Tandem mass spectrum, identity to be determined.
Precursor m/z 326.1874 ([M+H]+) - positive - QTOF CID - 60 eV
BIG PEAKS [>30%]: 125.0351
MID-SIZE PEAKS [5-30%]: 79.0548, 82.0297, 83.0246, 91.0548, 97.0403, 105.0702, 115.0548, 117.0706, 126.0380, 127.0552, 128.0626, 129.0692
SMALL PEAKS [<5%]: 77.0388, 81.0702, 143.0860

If [M+H]+ is correct, the neutral compound is 326.1874 - 1.0073 = 325.1801 Da.
Candidates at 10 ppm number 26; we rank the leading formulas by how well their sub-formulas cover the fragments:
C19H23N3O2 +3.4 ppm, 94%
C16H27N3O2S -7.0 ppm, 94%
C16H24FN3O3 -0.1 ppm, 92%
Tied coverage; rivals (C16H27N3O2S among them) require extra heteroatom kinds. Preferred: C19H23N3O2, +3.4 ppm, RDBE 10.
Product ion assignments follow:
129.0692 C10H9+, loss of C9H15N3O2
128.0626 C10H8+, loss of C9H16N3O2
125.0351 C5H5N2O2+, loss of C14H19N
117.0706 C9H9+, loss of C10H15N3O2
115.0548 C9H7+, loss of C10H17N3O2
97.0403 C4H5N2O+, loss of C15H19NO
91.0548 C7H7+, loss of C12H17N3O2; benzyl/tropylium
83.0246 C3H3N2O+, loss of C16H21NO
82.0297 C4H4NO+, loss of C15H20N2O
Fragment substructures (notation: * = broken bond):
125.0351 *C(=O)Cc1nnc(C)o1
97.0403 *Cc1nnc(C)o1
91.0548 *C(*)c1ccccc1
83.0246 *c1nnc(C)o1
The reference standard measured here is 2-(5-methyl-1,3,4-oxadiazol-2-yl)-1-{1-phenyl-2-azaspiro[3.5]nonan-2-yl}ethan-1-one, C19H23N3O2, Cc1nnc(CC(=O)N2CC3(CCCCC3)C2c2ccccc2)o1.
Stereo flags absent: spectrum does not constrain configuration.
